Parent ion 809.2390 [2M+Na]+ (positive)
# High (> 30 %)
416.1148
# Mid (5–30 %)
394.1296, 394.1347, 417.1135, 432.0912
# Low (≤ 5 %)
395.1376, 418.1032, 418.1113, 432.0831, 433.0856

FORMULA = C20H19N5O2S
FRAGMENTS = 416.1148 C20H19N5NaO2S+
INSTRUMENT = Bruker timsTOF Pro 2
COLLISION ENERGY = 20 eV
CCS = 277.7
